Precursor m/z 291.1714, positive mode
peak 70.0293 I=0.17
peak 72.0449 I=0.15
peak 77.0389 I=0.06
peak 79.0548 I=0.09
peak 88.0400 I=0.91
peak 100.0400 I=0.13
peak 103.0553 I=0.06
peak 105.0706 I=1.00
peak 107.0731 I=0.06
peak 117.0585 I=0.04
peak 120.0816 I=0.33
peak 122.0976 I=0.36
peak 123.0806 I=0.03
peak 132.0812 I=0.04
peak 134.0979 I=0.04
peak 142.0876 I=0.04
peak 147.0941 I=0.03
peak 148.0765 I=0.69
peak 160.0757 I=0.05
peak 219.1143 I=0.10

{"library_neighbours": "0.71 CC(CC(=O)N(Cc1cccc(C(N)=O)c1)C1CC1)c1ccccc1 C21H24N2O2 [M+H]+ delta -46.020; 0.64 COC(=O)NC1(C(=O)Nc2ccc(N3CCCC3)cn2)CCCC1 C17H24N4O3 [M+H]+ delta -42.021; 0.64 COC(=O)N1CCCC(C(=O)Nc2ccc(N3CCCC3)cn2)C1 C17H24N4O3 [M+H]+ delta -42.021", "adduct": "[M+H]+", "formula": "C16H22N2O3", "diagnostic_ions": "77.0389 = phenyl", "groups": "amide, benzene ring", "smiles": "Cc1cccc(NC(=O)C(=O)N2CCOCCC2C)c1C", "instrument": "Bruker timsTOF Pro 2", "collision_energy": "40 eV"}
